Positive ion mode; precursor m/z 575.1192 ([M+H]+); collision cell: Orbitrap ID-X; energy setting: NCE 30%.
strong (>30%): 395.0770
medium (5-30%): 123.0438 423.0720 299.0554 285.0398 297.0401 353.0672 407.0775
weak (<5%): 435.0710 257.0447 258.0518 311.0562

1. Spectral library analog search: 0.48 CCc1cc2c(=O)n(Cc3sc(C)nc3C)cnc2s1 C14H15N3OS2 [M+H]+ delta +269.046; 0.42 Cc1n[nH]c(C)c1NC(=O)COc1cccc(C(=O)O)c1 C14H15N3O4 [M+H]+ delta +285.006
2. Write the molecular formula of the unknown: C30H22O12
3. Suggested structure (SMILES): O=C1Oc2cc(O)c3c(c2C12c1c(O)cc(O)cc1OC2c1ccc(O)c(O)c1)OC(c1ccc(O)c(O)c1)C(O)C3
4. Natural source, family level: Pinaceae
